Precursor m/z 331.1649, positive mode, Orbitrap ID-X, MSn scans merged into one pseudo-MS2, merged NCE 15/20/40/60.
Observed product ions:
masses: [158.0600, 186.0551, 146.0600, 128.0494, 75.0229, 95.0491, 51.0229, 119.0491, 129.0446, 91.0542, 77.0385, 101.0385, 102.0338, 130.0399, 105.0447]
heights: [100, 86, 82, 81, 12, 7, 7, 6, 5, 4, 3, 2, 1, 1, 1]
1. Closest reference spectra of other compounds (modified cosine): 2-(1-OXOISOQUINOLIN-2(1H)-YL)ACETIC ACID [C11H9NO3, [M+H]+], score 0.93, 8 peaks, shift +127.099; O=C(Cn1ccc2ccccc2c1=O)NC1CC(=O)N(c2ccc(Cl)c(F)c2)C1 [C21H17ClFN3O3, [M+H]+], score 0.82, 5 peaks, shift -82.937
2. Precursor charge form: [M+H]+
3. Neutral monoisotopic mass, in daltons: 330.1580
4. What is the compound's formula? C18H22N2O4
5. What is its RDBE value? 9
6. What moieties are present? ester, amide, methoxy, benzene ring, pyridine
7. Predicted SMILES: C(CC)(CC)(NC(=O)Cn1ccc2ccccc2c1=O)C(=O)OC
